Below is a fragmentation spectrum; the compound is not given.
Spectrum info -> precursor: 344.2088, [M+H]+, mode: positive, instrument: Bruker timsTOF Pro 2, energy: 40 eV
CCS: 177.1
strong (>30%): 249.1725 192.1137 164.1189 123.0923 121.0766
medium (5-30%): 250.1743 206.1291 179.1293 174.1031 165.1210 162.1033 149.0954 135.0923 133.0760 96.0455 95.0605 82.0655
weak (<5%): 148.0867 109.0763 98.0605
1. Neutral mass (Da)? 343.2008
2. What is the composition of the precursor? C18H26N5O2+
3. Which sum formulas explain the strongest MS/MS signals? 249.1725 C13H21N4O+, 192.1137 C10H14N3O+, 164.1189 C9H14N3+, 123.0923 C7H11N2+, 121.0766 C7H9N2+
4. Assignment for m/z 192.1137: C10H14N3O+
5. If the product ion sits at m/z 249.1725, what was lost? C5H5NO
6. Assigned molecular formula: C18H25N5O2
7. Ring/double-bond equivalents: 9
8. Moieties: amide, tertiary amine, pyridine, pyrrolidine, imidazole
9. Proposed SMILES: CN1CC(NC(=O)CCCOc2cccnc2)C(c2cncn2C)C1
